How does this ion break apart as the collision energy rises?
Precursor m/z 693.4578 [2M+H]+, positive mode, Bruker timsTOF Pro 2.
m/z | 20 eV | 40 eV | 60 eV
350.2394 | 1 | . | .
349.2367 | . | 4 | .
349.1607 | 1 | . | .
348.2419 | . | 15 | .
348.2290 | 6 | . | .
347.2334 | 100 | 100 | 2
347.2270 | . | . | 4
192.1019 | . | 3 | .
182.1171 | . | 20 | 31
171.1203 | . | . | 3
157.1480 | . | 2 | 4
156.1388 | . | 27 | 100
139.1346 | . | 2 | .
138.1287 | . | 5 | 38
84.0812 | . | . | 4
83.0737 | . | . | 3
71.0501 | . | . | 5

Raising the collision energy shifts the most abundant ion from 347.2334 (C20H31N2O3+) to 156.1388 (C9H18NO+).
Fragments: 347.2334 C20H31N2O3+; 156.1388 C9H18NO+; 138.1287 C9H16N+
Formula: C20H30N2O3
Smiles: CCOc1ccccc1CCNC(=O)N1CCC(C2CCCO2)CC1
